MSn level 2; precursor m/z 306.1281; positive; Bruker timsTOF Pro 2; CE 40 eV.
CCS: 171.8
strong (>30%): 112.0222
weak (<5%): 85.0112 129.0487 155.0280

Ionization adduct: [M+H]+. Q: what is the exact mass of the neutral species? 305.1198. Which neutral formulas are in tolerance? C13H13F2N7 (+2.5 ppm), C15H19N3O2S (+3.4 ppm), C11H19N3O7 (-4.8 ppm), C20H19NS (-9.8 ppm); 42 CHNOPSFCl formulas within 10 ppm. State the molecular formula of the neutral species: C15H19N3O2S. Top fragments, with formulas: 112.0222 C5H6NS+. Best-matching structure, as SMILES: Cc1ccc(OCCNC(=O)NCc2ncc(C)s2)cc1.
